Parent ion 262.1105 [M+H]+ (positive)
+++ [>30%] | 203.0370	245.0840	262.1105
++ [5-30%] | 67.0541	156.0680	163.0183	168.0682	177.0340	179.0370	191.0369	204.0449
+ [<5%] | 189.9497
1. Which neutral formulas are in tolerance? C14H16ClN3 (-0.2 ppm), C9H13F2N5O2 (-1.9 ppm), C12H12FN5O (+2.4 ppm), C12H20FNS2 (+4.2 ppm); 8 CHNOPSFCl formulas within 5 ppm
2. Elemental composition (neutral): C14H16ClN3
3. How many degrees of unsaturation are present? 8
4. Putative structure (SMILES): C1CC1C(N)CNc1ccnc2cc(Cl)ccc12
5. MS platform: Orbitrap ID-X
6. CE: merged NCE 20/30/60
